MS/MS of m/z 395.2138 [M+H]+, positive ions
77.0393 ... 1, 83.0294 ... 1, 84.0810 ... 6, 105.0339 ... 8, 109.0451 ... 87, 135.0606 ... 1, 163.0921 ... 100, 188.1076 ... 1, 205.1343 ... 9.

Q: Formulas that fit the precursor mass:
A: C24H27FN2O2 (+2.2 ppm), C16H32ClFN6S (-4.2 ppm), C27H26N2O (+5.1 ppm), C19H36ClO4P (+6.5 ppm); 66 CHNOPSFCl formulas within 10 ppm
Q: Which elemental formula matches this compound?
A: C24H27FN2O2
Q: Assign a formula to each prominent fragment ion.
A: 163.0921 C11H12F+, 109.0451 C7H6F+, 105.0339 C7H5O+, 84.0810 C5H10N+
Q: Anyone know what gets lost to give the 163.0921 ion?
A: C13H16N2O2
Q: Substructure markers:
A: 109.0451 = fluorobenzyl; 105.0339 = benzoyl; 84.0810 = tetrahydropyridinium (piperidine type)
Q: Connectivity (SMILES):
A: O=C(NC1CCN(C(=O)C2(c3cccc(F)c3)CCCC2)CC1)c1ccccc1
Q: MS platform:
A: Bruker timsTOF Pro 2
Q: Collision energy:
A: 40 eV
Q: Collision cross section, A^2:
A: 192.9
